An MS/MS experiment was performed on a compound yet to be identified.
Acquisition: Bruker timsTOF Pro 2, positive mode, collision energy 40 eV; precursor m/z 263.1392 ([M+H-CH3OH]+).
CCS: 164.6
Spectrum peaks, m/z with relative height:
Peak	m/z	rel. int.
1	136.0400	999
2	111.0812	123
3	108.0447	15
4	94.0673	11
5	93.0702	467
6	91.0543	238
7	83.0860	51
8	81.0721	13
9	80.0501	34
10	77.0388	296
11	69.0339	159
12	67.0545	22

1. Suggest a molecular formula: C15H22N2O4
2. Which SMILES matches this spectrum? COC(=O)C(CNC(=O)c1cc(C2CC2)on1)CC(C)C
